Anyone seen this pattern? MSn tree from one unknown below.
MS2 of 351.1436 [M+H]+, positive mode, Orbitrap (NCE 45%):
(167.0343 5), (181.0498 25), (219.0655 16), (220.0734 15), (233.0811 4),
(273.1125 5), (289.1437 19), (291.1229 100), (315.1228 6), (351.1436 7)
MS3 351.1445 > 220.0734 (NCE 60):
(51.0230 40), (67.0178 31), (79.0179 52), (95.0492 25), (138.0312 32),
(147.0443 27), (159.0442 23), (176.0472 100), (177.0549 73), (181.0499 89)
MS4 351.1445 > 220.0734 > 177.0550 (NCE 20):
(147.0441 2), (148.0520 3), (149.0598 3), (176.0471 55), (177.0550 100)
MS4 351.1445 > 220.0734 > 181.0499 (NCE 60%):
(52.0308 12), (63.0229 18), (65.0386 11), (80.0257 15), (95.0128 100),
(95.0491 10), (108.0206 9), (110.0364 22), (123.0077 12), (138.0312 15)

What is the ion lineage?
C18H23O7+ -(C6H11O3)-> C12H12O4+ -(C2H3O)-> C10H9O3+
C18H23O7+ -(C6H11O3)-> C12H12O4+ -(C3H3)-> C9H9O4+
Determine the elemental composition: C18H22O7
Compound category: Organoheterocyclic compounds > Benzopyrans > 1-benzopyrans
Write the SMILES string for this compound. COc1cc(OC)c2c(=O)cc(CC(O)CCCCC(=O)O)oc2c1
Can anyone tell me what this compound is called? 7-(5,7-Dimethoxy-4-oxochromen-2-yl)-6-hydroxyheptanoic acid
